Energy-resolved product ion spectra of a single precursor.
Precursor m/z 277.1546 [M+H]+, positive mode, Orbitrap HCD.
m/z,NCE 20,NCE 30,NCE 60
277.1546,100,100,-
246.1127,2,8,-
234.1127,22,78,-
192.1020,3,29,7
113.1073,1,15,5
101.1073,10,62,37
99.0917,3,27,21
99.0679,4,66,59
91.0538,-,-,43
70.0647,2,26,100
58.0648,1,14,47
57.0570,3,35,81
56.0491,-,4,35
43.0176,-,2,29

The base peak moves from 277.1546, C15H21N2O3+, at the lowest energy to 70.0647, C4H8N+, at the highest.
fragments: 234.1127 C13H16NO3+; 192.1020 C11H14NO2+; 113.1073 C6H13N2+; 101.1073 C5H13N2+; 99.0917 C5H11N2+; 99.0679 C5H9NO+; 91.0538 C7H7+; 70.0647 C4H8N+
formula: C15H20N2O3
smiles: CC(=O)c1ccc(OCC(=O)N2CCN(C)CC2)cc1
